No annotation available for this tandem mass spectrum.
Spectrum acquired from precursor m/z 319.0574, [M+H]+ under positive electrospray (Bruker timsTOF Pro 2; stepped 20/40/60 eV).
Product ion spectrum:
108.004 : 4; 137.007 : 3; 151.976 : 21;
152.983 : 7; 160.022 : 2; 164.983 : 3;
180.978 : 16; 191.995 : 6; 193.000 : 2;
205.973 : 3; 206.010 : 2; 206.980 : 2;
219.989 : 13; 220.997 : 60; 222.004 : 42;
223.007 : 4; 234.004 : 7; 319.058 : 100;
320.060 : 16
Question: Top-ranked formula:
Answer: C15H14N2O2S2
Question: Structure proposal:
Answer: Cc1nc2c(cc(OCC(=O)NC3CC3)c3ccsc32)s1
